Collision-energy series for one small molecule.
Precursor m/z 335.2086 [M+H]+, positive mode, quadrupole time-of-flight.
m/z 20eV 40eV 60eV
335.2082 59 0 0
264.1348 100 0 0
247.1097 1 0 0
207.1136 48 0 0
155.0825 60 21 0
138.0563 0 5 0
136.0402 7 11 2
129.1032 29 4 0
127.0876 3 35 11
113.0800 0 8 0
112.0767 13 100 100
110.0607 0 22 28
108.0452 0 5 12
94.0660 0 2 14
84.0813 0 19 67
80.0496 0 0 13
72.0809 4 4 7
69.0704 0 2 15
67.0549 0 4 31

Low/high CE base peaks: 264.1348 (C13H18N3O3+) / 112.0767 (C6H10NO+).
fragments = 264.1348 C13H18N3O3+, 207.1136 C11H15N2O2+, 155.0825 C7H11N2O2+, 136.0402 C7H6NO2+, 129.1032 C6H13N2O+, 127.0876 C6H11N2O+, 112.0767 C6H10NO+, 110.0607 C6H8NO+
formula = C17H26N4O3
smiles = NC(=O)C1CCN(C(=O)NCC(c2ccco2)N2CCCC2)CC1
